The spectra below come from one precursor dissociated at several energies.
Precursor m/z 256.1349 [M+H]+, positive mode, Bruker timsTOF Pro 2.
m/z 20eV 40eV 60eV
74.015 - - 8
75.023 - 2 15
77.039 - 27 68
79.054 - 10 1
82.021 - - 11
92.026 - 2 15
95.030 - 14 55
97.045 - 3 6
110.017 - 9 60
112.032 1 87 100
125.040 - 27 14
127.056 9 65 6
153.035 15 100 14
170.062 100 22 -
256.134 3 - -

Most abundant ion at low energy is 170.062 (C8H9FNO2+); at high energy it is 112.032 (C6H5FO+).
FRAGMENTS: 170.062 C8H9FNO2+, 153.035 C8H6FO2+, 127.056 C7H8FO+, 125.040 C7H6FO+, 112.032 C6H5FO+, 110.017 C6H3FO+, 95.030 C6H4F+, 92.026 C6H4O+
FORMULA: C13H18FNO3
SMILES: CCC(C)(CO)NC(=O)c1cccc(OC)c1F
